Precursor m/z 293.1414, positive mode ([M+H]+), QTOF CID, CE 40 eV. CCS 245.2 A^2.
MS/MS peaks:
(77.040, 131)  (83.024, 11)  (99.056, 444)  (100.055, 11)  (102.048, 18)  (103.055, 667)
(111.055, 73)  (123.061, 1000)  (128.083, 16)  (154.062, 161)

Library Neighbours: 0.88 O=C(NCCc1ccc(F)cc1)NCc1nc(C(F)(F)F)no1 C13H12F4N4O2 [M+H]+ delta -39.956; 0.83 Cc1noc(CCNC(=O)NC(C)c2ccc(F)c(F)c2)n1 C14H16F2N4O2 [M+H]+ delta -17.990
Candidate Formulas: C14H17FN4O2 (+1.9 ppm), C12H22FN2O3P (-3.7 ppm), C17H16N4O (+5.9 ppm), C8H19F3N4O4 (-5.9 ppm), C9H17F5N4O (+6.4 ppm); 22 CHNOPSFCl formulas within 10 ppm
Formula: C14H17FN4O2
Groups: urea, benzene ring, aryl fluoride
Smiles: Cc1noc(CCNC(=O)NC(C)c2ccc(F)cc2)n1
